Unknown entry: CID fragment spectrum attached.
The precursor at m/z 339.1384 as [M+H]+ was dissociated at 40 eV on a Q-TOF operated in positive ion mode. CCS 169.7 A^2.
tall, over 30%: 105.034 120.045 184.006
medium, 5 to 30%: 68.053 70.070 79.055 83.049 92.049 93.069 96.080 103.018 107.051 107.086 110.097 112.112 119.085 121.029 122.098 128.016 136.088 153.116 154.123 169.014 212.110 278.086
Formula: C16H22N2O4S
Smiles: NC(=O)c1cccc(S(=O)(=O)N2CCC(C3CCOCC3)C2)c1
